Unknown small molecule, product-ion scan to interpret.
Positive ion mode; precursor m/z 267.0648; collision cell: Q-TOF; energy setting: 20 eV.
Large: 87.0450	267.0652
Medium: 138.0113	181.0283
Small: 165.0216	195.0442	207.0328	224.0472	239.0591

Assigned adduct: [M+H]+. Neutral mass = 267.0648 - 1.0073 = 266.0575 Da.
Formula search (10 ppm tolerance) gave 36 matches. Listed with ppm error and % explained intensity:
C8H14N2O6S +1.0 ppm, 100%
C11H11ClN4O2 +1.8 ppm, 100%
C10H11N4O3P +2.4 ppm, 100%
C9H10N6O2S -4.0 ppm, 100%
Tie-break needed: C11H11ClN4O2 = C8H14N2O6S on fragment coverage. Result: C11H11ClN4O2 (+1.8 ppm, RDBE 8).
With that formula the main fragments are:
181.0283 C7H6ClN4+, loss of C4H6O2
87.0450 C4H7O2+, loss of C7H5ClN4
Interpreted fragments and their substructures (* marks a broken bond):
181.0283 *n1nnc(-c2ccc(Cl)cc2)n1
87.0450 *CCC(=O)OC
Matched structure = methyl 3-[5-(4-chlorophenyl)-2H-1,2,3,4-tetrazol-2-yl]propanoate, C11H11ClN4O2, c1cc(Cl)ccc1-c1nnn(CCC(=O)OC)n1
